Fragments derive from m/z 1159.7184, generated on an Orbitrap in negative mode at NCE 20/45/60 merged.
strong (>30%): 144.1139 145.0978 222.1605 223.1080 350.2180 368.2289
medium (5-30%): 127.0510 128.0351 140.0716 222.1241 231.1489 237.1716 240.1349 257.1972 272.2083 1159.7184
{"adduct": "[M-H]-", "formula": "C55H96N14O13", "smiles": "CCC(C)C(NC(=O)C(CCC(=O)O)NC(=O)C(NC(=O)C(CCC(N)=O)NC(=O)C(N)CCCCN)C(C)CC)C(=O)NC(CCCCN)C(=O)NC(CCCCN)C(=O)NC(Cc1ccccc1)C(=O)NC(CCCCN)C(=O)O", "name": "Gap19"}
